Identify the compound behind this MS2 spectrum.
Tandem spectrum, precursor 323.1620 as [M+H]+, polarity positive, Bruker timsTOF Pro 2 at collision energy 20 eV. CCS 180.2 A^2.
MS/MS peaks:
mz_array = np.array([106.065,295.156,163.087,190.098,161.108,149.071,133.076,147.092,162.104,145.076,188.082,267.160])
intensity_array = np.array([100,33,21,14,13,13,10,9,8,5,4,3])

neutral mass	322.1542
precursor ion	C17H19N6O+
fragments	163.087 C9H11N2O+, 161.108 C10H13N2+, 149.071 C8H9N2O+, 147.092 C9H11N2+, 145.076 C9H9N2+, 133.076 C8H9N2+, 106.065 C7H8N+
formula	C17H18N6O
rdbe	12
groups	amide; benzene ring; pyridine
smiles	CC(NC(=O)C(C)n1nnc(-c2ccccc2)n1)c1ccccn1
